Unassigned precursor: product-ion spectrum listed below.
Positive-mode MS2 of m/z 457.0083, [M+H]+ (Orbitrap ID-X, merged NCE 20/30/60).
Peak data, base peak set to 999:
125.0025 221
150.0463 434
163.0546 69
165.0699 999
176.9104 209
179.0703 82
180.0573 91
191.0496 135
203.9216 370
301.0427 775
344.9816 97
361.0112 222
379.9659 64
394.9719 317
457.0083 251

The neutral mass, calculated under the [M+H]+ assumption, is 457.0083 - 1.0073 = 456.0010 Da.
The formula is C17H15BrClFN4O3 (+2.2 ppm, RDBE 11).
The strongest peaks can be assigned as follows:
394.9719 C15H10BrClFN4O+, loss of C2H6O2
203.9216 C6H4BrClN+, loss of C11H12FN3O3
Parts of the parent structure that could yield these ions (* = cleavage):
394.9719 *NC(=O)c1cc2c(ncn2C)c(F)c1Nc1ccc(Br)cc1Cl
203.9216 *Nc1ccc(Br)cc1Cl
Which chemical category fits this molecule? Organoheterocyclic compounds / Benzimidazoles
Top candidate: Selumetinib, C17H15BrClFN4O3, SMILES Cn1cnc2c(F)c(Nc3ccc(Br)cc3Cl)c(C(=O)NOCCO)cc21
Isomers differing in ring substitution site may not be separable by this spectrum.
